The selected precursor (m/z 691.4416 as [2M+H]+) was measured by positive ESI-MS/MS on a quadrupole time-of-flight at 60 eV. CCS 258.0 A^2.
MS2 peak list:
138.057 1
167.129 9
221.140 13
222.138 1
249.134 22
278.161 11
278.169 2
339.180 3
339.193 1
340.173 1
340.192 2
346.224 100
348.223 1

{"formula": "C18H27N5O2", "fragments": "346.224 C18H28N5O2+; 249.134 C12H17N4O2+; 221.140 C11H17N4O+", "groups": "amide, lactam", "smiles": "CC(C)c1nnc2n1CCN(C(=O)C1CC(=O)N(C3CCCC3)C1)C2"}
